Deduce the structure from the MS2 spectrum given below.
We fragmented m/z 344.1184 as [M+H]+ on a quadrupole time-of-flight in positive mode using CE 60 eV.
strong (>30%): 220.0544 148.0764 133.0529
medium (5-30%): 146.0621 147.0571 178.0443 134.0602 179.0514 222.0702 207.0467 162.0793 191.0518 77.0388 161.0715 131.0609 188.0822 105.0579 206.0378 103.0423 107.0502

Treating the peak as [M+H]+ leaves a neutral of 344.1184 - 1.0073 = 343.1111 Da.
Candidates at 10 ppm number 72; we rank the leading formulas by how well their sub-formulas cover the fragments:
C16H17N5O2S +2.4 ppm, 100%
C13H16ClF2N7 -3.7 ppm, 100%
C11H18ClN9S +4.9 ppm, 100%
C13H15F2N5O4 +5.6 ppm, 100%
C16H17N5O2S and C13H16ClF2N7 explain the fragments about equally well. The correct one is C16H17N5O2S (+2.4 ppm, RDBE 11).
What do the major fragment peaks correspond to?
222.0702 C10H12N3OS+, loss of C6H6N2O
220.0544 C10H10N3OS+, loss of C6H8N2O
206.0378 C9H8N3OS+, loss of C7H10N2O
188.0822 C10H10N3O+, loss of C6H8N2OS
178.0443 C8H8N3S+, loss of C8H10N2O2
107.0502 C7H7O+, loss of C9H11N5OS
77.0388 C6H5+, loss of C10H13N5O2S; phenyl
Taken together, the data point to COc1cccc(-c2nnc(SCc3noc(C4CC4)n3)n2C)c1 (C16H17N5O2S).
